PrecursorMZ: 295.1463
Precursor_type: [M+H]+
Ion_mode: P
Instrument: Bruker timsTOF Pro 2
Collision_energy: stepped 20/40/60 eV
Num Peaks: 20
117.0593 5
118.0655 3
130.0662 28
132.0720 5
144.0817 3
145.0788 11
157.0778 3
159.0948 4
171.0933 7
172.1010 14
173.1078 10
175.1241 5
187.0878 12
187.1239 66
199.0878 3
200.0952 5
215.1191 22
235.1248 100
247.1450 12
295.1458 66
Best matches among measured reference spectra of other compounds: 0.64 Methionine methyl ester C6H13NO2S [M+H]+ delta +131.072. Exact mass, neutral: 294.1380. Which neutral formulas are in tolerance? C15H19FN2O3 (+3.6 ppm), C13H21F3N2S (+4.3 ppm), C13H16F2N6 (-4.9 ppm), C15H19F5 (-5.7 ppm), C10H17F3N6O (-8.7 ppm); 27 CHNOPSFCl formulas within 10 ppm. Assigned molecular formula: C15H19FN2O3. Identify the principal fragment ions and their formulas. 235.1248 C13H16FN2O+; 173.1078 C11H13N2+; 118.0655 C8H8N+. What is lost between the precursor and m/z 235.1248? C2H4O2. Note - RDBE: 7. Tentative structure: COCC(=O)N1CCc2c(NC(=O)C(C)(C)F)cccc21.
